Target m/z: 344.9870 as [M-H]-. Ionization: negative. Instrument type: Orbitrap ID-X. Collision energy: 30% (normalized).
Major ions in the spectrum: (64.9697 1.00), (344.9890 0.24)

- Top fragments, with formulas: 64.9697 HO2S-
- Loss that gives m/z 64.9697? C13H10Cl2N2O
- MolecularFormula: C13H12Cl2N2O3S
- double_bond_equivalents: 8
- Identified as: 3,4-dichloro-2-methoxy-N-(pyridin-3-ylmethyl)benzenesulfonamide
- SMILES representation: c1(Cl)c(Cl)ccc(S(=O)(=O)NCc2cccnc2)c1OC
